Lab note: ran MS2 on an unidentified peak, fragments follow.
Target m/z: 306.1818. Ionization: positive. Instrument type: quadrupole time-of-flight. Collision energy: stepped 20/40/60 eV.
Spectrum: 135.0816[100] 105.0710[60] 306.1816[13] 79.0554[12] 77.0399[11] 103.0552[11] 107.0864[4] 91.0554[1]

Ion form [M+H]+; neutral M computed as 306.1818 - 1.0073 = 305.1745.
16 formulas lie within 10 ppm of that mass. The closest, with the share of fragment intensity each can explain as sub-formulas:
C9H23N9OS -0.3 ppm, 95%
C16H23N3O3 +1.9 ppm, 100%
C10H24N7O2P +5.3 ppm, 95%
C16H23N3O3 is favoured by the fragmentation data (+1.9 ppm; RDBE 7).
Observed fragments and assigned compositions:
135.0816 C9H11O+, loss of C7H13N3O2
107.0864 C8H11+, loss of C8H13N3O3
105.0710 C8H9+, loss of C8H15N3O3
103.0552 C8H7+, loss of C8H17N3O3
79.0554 C6H7+, loss of C10H17N3O3
77.0399 C6H5+, loss of C10H19N3O3; phenyl
The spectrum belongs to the C16H23N3O3 compound COc1ccc(C)cc1CN(C)CC(=O)N1CCNC(=O)C1.
